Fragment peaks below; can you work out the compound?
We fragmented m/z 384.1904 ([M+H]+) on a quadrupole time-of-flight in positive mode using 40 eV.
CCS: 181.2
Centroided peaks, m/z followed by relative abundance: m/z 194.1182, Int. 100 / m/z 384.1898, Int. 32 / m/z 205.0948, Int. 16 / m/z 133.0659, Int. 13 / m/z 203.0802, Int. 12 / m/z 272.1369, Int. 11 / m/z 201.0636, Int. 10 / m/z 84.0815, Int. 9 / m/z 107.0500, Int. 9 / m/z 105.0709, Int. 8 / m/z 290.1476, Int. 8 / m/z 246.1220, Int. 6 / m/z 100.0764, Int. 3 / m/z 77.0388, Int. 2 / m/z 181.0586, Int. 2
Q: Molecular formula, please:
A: C19H24F3N3O2
Q: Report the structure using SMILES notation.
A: CN(CC(O)COc1ccccc1)CC1CCc2nc(C(F)(F)F)cn2C1
